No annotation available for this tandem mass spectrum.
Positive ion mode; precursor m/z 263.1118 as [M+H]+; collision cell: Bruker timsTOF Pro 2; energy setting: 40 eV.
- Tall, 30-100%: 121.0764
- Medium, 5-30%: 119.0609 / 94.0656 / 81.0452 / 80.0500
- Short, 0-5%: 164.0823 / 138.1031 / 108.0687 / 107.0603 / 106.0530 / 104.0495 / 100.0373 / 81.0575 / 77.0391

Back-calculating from [M+H]+, 263.1118 - 1.0073 yields a neutral mass of 262.1045 Da.
formula_candidates=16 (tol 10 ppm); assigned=C10H13F3N4O; error=+1.4 ppm; rdbe=5
Fragment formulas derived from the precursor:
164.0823 C8H10N3O+, loss of C2H4F3N
138.1031 C7H12N3+, loss of C3H2F3NO
121.0764 C7H9N2+, loss of C3H5F3N2O
119.0609 C7H7N2+, loss of C3H7F3N2O
94.0656 C6H8N+, loss of C4H6F3N3O
81.0452 C4H5N2+, loss of C6H9F3N2O
80.0500 C5H6N+, loss of C5H8F3N3O
Solution: 2-(1H-pyrazol-5-yl)-N-(2,2,2-trifluoroethyl)pyrrolidine-1-carboxamide (C10H13F3N4O), SMILES O=C(NCC(F)(F)F)N1CCCC1c1ccn[nH]1.
